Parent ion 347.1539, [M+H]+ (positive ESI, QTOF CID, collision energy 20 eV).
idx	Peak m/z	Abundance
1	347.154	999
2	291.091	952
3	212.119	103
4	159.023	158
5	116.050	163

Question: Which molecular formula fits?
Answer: C17H22N4O2S
Question: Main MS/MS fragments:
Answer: 291.091 C13H15N4O2S+, 212.119 C13H14N3+, 116.050 C8H6N+
Question: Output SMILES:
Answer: Cc1nn(Cc2cccc(C#N)c2)c(C)c1S(=O)(=O)NC(C)(C)C
